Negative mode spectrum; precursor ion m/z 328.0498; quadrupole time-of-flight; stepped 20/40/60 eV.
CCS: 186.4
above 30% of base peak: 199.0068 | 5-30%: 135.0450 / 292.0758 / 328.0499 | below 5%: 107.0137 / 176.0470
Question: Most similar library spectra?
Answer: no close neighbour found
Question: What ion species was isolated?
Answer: [M-H]-
Question: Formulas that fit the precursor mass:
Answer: C13H15NO7S (+0.5 ppm), C12H5F2N9O (-4.4 ppm), C7H16F4N3O3PS (-4.7 ppm), C9H14F2N3O6P (-5.3 ppm), C22H7N3O (-5.6 ppm); 82 CHNOPSFCl formulas within 10 ppm
Question: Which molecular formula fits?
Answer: C13H15NO7S
Question: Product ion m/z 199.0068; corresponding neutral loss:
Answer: C5H7NO3
Question: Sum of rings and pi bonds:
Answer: 7
Question: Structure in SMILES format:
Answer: O=C(O)C1CC(O)CN1S(=O)(=O)c1ccc2c(c1)OCCO2
